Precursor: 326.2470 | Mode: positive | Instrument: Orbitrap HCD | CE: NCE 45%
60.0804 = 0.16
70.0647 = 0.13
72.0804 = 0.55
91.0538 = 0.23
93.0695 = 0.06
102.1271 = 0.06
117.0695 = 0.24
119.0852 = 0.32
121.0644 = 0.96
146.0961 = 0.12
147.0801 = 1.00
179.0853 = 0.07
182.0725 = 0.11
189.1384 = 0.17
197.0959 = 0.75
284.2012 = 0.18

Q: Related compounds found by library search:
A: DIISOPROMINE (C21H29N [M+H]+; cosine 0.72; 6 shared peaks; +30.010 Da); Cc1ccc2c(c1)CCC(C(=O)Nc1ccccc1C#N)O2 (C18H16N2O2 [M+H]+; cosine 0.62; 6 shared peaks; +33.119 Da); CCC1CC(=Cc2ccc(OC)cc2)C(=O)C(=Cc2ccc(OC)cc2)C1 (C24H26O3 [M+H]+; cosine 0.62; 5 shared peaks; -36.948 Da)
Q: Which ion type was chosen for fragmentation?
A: [M+H]+
Q: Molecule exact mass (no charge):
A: 325.2406
Q: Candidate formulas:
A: C17H31F4N (+1.4 ppm), C15H28FN7 (+2.2 ppm), C22H31NO (-2.6 ppm); 5 CHNOPSFCl formulas within 5 ppm
Q: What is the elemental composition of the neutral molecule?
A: C22H31NO
Q: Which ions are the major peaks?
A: 197.0959 C14H13O+, 147.0801 C10H11O+, 121.0644 C8H9O+, 119.0852 C9H11+, 72.0804 C4H10N+
Q: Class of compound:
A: Benzene and substituted derivatives / Diphenylmethanes
Q: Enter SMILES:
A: Cc1ccc(O)c(C(CCN(C(C)C)C(C)C)c2ccccc2)c1
Q: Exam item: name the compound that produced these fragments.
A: tolterodine
